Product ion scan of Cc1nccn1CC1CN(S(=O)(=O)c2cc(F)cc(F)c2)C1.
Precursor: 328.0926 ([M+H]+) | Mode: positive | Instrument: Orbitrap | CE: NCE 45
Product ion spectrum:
- Minor, up to 5%: 82.065
- Intermediate, 5 to 30%: 68.049 [C4H6N+]; 83.060 [C4H7N2+]; 131.030; 141.026; 176.982 [C6H3F2O2S+]; 328.093 [C14H16F2N3O2S+]
- Dominant, over 30%: 123.092 [C7H11N2+]
